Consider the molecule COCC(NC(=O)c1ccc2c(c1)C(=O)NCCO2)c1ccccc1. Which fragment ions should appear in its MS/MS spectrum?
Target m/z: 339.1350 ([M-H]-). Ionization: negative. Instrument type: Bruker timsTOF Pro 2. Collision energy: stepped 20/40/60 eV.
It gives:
large (>30%): m/z 307.110 [C18H15N2O3-],339.136 [C19H19N2O4-]
medium (5-30%): m/z 238.088 [C15H12NO2-],93.035 [C6H5O-]
small (<5%): m/z 162.056 [C9H8NO2-],204.068 [C11H10NO3-]
Ion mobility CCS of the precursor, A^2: 190.1
